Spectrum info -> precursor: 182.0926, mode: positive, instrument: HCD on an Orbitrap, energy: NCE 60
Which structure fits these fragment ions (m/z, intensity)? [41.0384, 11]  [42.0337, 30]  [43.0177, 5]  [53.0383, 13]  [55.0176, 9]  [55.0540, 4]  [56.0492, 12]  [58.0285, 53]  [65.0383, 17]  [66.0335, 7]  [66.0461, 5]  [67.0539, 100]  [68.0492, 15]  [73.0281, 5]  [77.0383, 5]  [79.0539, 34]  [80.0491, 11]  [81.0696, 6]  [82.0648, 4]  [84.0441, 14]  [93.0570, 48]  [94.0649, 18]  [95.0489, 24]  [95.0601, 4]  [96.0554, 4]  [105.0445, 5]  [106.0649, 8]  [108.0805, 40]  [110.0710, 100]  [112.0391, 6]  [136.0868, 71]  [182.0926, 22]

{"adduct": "[M+H]+", "formula": "C8H11N3O2", "groups": "carboxylic acid", "smiles": "C1Cc2nnn(C)c2CC1C(=O)O"}
